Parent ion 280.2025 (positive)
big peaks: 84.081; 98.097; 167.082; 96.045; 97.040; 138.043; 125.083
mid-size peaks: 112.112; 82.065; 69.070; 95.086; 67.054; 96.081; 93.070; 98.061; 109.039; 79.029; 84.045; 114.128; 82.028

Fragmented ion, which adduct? [M+H]+. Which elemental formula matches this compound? C15H25N3O2. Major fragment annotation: 167.082 C8H11N2O2+, 98.097 C6H12N+, 84.081 C5H10N+. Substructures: urea. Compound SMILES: c1(CCC)ncc(CNC(=O)N2CCCC(C)CC2)o1. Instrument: Bruker timsTOF Pro 2. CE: 60 eV. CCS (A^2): 174.3.
